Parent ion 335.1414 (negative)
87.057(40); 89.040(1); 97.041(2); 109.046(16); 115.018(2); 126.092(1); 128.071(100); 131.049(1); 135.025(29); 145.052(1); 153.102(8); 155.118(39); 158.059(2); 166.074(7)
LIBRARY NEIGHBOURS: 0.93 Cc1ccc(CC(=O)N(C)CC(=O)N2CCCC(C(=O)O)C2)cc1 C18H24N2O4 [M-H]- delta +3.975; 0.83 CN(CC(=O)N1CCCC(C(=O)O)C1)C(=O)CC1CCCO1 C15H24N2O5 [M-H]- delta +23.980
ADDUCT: [M-H]-
CANDIDATE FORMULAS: C17H21FN2O4 (+0.4 ppm), C12H24F4N2O2S (-2.3 ppm), C17H24N2O3S (-6.2 ppm), C10H24N8OS2 (-8.2 ppm); 51 CHNOPSFCl formulas within 10 ppm
FORMULA: C17H21FN2O4
FRAGMENTS: 155.118 C8H15N2O-; 128.071 C6H10NO2-; 87.057 C3H7N2O-
SMILES: CN(CC(=O)N1CCCC(C(=O)O)C1)C(=O)Cc1ccccc1F
INSTRUMENT: Bruker timsTOF Pro 2
COLLISION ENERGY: 60 eV
CCS: 179.5
